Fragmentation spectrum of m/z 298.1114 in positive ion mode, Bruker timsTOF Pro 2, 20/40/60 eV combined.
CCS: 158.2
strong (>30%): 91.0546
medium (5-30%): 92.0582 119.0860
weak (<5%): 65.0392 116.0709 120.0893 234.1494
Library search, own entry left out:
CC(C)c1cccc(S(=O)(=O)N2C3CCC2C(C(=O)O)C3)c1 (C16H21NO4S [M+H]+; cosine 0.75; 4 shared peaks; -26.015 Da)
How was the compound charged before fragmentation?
[M+H]+
Best-fit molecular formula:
C14H19NO4S
Detected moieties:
carboxylic acid, sulfonamide, benzene ring
Enter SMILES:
CC(CS(=O)(=O)N1CC(C)(C(=O)O)C1)c1ccccc1
